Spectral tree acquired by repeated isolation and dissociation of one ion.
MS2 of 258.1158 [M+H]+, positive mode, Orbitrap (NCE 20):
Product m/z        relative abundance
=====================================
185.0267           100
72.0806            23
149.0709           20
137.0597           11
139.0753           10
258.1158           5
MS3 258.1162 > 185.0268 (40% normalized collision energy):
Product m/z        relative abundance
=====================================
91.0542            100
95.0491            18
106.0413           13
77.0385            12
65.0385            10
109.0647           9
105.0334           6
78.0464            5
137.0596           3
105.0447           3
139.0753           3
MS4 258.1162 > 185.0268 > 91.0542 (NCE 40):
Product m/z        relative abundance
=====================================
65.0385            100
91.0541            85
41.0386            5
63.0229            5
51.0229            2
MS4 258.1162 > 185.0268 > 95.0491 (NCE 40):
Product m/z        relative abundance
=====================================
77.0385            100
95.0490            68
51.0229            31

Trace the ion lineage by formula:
C12H20NO3S+ -(C4H11N)-> C8H9O3S+ -(CH2O3S)-> C7H7+
1. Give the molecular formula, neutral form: C12H19NO3S
2. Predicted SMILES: CCN(CC)S(=O)(=O)c1ccc(OC)c(C)c1
